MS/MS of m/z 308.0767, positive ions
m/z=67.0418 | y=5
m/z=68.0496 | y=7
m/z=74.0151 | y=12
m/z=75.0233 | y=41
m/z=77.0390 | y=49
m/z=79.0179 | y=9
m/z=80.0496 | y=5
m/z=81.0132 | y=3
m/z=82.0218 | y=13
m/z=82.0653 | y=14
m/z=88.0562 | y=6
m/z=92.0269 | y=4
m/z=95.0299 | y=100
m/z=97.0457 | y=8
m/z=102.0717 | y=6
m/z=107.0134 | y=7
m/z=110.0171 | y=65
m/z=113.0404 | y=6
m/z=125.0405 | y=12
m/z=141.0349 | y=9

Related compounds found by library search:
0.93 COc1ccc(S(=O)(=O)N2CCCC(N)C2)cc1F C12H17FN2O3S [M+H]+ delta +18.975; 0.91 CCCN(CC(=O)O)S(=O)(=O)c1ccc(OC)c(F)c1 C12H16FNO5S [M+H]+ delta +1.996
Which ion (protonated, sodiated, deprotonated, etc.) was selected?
[M+H]+
Which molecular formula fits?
C12H15F2NO4S
Substructure-indicative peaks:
77.0390 = phenyl
Substance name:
[(2S,4S)-4-fluoro-1-(3-fluoro-4-methoxybenzenesulfonyl)pyrrolidin-2-yl]methanol
Elucidated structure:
COc1ccc(S(=O)(=O)N2CC(F)CC2CO)cc1F
MS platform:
Bruker timsTOF Pro 2
Collision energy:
60 eV
CCS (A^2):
160.3
